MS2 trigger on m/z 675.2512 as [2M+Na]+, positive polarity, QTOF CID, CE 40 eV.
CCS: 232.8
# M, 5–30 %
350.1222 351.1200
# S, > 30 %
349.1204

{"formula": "C15H22N2O4S"}
